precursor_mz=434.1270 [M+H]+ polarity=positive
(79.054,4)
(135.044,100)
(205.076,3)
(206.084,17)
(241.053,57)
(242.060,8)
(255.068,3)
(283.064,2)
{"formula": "C24H20ClN3O3", "precursor_ion": "C24H21ClN3O3+", "diagnostic_ions": "135.044 = methylenedioxybenzyl or methoxybenzoyl", "smiles": "O=C(CCc1c(-c2ccc(Cl)cc2)nc2ccccn12)NCc1ccc2c(c1)OCO2", "name": "N-[(2H-1,3-BENZODIOXOL-5-YL)METHYL]-3-[2-(4-CHLOROPHENYL)IMIDAZO[1,2-A]PYRIDIN-3-YL]PROPANAMIDE", "instrument": "Orbitrap ID-X", "collision_energy": "NCE 60%"}
